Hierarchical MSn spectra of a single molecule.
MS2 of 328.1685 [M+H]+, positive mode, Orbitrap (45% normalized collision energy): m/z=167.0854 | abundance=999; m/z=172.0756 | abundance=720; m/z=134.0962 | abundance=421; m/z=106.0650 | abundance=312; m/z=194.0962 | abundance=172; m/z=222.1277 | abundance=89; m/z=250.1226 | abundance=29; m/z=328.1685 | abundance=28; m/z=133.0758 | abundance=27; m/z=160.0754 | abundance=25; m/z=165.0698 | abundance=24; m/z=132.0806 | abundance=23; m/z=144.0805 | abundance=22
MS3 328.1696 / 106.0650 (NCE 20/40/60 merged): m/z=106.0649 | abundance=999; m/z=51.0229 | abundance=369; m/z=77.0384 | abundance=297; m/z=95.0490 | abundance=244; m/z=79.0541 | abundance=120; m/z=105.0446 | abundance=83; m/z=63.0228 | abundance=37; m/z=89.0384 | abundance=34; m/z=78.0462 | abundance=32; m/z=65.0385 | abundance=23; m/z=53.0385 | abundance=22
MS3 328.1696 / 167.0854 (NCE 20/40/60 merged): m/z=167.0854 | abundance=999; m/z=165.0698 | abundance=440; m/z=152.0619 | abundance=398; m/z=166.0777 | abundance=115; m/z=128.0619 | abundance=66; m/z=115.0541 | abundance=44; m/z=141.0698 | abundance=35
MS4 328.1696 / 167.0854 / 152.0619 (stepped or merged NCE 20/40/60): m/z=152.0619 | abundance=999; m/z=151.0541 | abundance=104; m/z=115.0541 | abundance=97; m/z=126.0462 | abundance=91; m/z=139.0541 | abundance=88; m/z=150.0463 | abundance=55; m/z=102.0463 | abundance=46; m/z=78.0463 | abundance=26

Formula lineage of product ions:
C23H22NO+, minus C16H14O gives C7H8N+
C23H22NO+, minus C10H11NO gives C13H11+, minus CH3 gives C12H8+
Molecular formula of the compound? C23H21NO
Candidate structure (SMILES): O=C(C(c1ccccc1)c1ccccc1)N1CCCc2ccccc21
